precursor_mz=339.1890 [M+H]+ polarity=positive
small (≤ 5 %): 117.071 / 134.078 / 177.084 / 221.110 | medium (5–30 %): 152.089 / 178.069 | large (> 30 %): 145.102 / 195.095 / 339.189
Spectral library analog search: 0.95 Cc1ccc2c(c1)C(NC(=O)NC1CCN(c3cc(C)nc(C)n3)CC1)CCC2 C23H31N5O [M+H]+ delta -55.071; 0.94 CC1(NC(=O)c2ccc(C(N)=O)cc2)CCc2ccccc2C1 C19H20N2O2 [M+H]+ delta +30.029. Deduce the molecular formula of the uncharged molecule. C18H24F2N2O2. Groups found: alcohol, urea, benzene ring, piperidine. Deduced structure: CC(NC(=O)N1CCC(O)(C(F)F)CC1)c1cccc(C2CC2)c1. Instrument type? Bruker timsTOF Pro 2. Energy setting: 20 eV. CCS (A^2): 183.9.
